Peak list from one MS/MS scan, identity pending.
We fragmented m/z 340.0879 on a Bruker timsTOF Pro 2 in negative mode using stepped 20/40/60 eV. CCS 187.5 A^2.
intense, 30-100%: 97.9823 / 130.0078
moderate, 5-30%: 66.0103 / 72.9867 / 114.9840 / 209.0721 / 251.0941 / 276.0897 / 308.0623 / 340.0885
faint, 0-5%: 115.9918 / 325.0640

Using [M-H]-, the arithmetic 340.0879 + 1.0073 gives 341.0952 Da for M.
There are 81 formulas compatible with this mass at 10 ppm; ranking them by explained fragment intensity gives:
C11H18F2N3O5P -0.1 ppm, 100%
C16H15N5O2S +1.6 ppm, 100%
C13H16FN5O3S -1.8 ppm, 100%
C14H17FN3O4P +3.2 ppm, 100%
C14H20N3O3PS -3.3 ppm, 100%
Result: C16H15N5O2S (+1.6 ppm, RDBE 12). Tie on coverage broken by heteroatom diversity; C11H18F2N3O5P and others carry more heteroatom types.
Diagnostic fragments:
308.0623 C15H10N5OS-, loss of methanol (CH4O)
209.0721 C13H9N2O-, loss of C3H5N3OS
130.0078 C3H4N3OS-, loss of C13H10N2O
97.9823 C2N3S-, loss of C14H14N2O2
72.9867 CHN2S-, loss of C15H13N3O2
The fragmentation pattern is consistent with COc1nnc(NC(=O)NC(c2ccccc2)c2ccncc2)s1, formula C16H15N5O2S.
